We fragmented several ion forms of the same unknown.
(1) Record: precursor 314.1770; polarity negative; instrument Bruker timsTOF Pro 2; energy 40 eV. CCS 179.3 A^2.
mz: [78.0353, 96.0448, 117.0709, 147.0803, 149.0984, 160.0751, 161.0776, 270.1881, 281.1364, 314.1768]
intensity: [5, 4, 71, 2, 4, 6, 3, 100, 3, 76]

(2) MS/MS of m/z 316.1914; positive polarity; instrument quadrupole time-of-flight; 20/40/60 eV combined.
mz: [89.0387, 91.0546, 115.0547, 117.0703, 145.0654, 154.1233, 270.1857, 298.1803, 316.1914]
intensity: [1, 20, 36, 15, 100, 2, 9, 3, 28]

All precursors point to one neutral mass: 315.1843 from 314.1770 as [M-H]-, 315.1841 from 316.1914 as [M+H]+.
{"formula": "C19H25NO3", "fragments": "from the [M+H]+ precursor, 270.1857 C18H24NO+; 145.0654 C10H9O+; 117.0703 C9H9+; 115.0547 C9H7+; 91.0546 C7H7+", "smiles": "CC(C)(C(=O)O)C1CCCN(C(=O)c2cccc(C3CC3)c2)C1", "name": "2-[1-(3-cyclopropylbenzoyl)piperidin-3-yl]-2-methylpropanoic acid"}
